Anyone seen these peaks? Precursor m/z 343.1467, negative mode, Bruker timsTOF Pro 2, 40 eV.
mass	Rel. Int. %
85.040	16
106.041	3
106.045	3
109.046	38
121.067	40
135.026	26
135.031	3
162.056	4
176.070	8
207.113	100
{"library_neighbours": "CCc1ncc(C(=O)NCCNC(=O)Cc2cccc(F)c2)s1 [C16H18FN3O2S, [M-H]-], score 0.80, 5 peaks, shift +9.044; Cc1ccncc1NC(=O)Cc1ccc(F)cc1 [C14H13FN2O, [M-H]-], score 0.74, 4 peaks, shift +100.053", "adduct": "[M-H]-", "candidate_formulas": "C19H21FN2O3 (+1.0 ppm), C12H27ClFN4O2P (-1.3 ppm), C18H26ClFO3 (-4.3 ppm), C11H26ClFN6OS (-6.3 ppm); 60 CHNOPSFCl formulas within 10 ppm", "formula": "C19H21FN2O3", "groups": "amide; methoxy; benzene ring; aryl fluoride", "smiles": "COc1ccc(C(=O)NCCNC(=O)Cc2ccc(F)cc2)c(C)c1"}
